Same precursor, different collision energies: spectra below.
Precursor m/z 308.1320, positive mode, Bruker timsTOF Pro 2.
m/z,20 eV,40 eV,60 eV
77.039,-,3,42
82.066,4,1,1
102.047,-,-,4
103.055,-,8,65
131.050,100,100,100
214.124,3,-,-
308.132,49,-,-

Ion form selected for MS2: [M+H]+
What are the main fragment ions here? 131.050 C9H7O+; 103.055 C8H7+; 77.039 C6H5+
Composition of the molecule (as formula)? C16H21NO3S
Structure, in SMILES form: CCS(=O)(=O)C1CCN(Cc2coc3ccccc23)CC1
